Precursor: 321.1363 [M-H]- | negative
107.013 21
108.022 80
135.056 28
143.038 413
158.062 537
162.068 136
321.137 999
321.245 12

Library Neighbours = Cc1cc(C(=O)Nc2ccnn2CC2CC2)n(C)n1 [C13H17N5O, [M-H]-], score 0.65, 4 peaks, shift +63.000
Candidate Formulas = C18H18N4O2 (+1.9 ppm), C10H22N6O4S (+3.9 ppm), C15H24F2O3S (+6.7 ppm); 38 CHNOPSFCl formulas within 10 ppm
Formula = C18H18N4O2
Precursor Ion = C18H17N4O2-
Fragments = 162.068 C8H8N3O-; 158.062 C10H8NO-; 108.022 C4H2N3O-
Groups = amide; methoxy; benzene ring; pyridine; pyrazole
Smiles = COc1cc(C(=O)Nc2cnn(CC3CC3)c2)c2ccccc2n1
Instrument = Bruker timsTOF Pro 2
Collision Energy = stepped 20/40/60 eV
Ccs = 186.6
